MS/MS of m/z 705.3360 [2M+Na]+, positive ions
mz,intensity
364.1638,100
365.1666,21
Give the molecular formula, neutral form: C19H23N3O3. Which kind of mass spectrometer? Bruker timsTOF Pro 2. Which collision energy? 20/40/60 eV combined. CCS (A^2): 263.7.
